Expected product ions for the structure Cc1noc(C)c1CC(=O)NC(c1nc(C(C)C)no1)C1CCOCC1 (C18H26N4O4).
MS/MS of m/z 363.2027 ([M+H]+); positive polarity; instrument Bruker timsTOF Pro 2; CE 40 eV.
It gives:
Dominant, over 30% | 68.0497 [C4H6N+] / 97.0650 [C6H9O+] / 110.0603 [C6H8NO+] / 114.0915 [C6H12NO+]
Intermediate, 5 to 30% | 67.0544 [C5H7+] / 79.0542 [C6H7+] / 84.0810 [C5H10N+] / 96.0806 [C6H10N+]
Collision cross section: 186.7
